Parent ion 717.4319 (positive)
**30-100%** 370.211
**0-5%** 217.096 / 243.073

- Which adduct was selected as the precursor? [2M+Na]+
- Neutral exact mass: 347.2209
- Which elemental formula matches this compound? C19H29N3O3
- What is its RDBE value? 7
- Molecular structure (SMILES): COCC(=O)Nc1cccc(CNC(=O)NCC2CCC(C)CC2)c1
- Which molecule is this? 2-methoxy-N-{3-[({[(4-methylcyclohexyl)methyl]carbamoyl}amino)methyl]phenyl}acetamide
- Instrument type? Bruker timsTOF Pro 2
- CE: stepped 20/40/60 eV
- Collision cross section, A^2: 270.0
